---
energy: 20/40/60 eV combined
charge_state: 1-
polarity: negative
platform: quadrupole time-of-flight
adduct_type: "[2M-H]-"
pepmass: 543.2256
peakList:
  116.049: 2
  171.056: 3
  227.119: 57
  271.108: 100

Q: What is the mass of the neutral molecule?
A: 272.1161
Q: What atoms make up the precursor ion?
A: C30H31N4O6-
Q: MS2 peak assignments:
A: 271.108 C15H15N2O3-; 227.119 C14H15N2O-
Q: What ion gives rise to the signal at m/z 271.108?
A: C15H15N2O3-
Q: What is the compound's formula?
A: C15H16N2O3
Q: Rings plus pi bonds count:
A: 9
Q: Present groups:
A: carboxylic acid; amide; benzene ring; indole; pyrrolidine
Q: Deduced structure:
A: O=C(O)CC1CCCN1C(=O)c1ccc2[nH]ccc2c1
Q: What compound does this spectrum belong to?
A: 2-[1-(1H-indole-5-carbonyl)pyrrolidin-2-yl]acetic acid
